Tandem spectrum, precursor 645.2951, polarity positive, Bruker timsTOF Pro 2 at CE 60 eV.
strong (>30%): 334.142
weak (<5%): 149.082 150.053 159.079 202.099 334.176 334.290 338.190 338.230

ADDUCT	[2M+Na]+
FORMULA	C16H22FNO4
SMILES	COCC1CN(C(=O)COc2ccccc2F)CC(C)(C)O1
NAME	2-(2-fluorophenoxy)-1-[6-(methoxymethyl)-2,2-dimethylmorpholin-4-yl]ethan-1-one
